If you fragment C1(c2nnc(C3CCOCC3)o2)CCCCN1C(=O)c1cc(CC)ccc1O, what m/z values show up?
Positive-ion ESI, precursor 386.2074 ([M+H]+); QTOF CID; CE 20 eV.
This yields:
84.081|100(C5H10N+) 149.060|37(C9H9O2+) 155.082|2(C7H11N2O2+) 232.133|11(C14H18NO2+) 238.155|60(C12H20N3O2+) 386.208|13(C21H28N3O4+)
Ion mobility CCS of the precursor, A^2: 199.9
